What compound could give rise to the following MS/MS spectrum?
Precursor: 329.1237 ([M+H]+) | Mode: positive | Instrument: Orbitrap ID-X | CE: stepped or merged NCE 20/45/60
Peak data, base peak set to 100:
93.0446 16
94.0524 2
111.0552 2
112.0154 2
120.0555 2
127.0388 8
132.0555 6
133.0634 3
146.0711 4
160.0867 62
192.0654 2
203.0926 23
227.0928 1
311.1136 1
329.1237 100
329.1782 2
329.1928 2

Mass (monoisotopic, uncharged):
328.1172
Determine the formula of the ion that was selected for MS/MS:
C16H17N4O4+
Label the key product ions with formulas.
203.0926 C10H11N4O+; 160.0867 C9H10N3+; 127.0388 C6H7O3+
From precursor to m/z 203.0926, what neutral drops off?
C6H6O3
Formula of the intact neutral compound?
C16H16N4O4
Double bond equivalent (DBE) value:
11
What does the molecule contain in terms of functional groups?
amide, methoxy, pyridine
Tentative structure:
COc1coc(C(=O)NCCCc2nnc3ccccn23)cc1=O
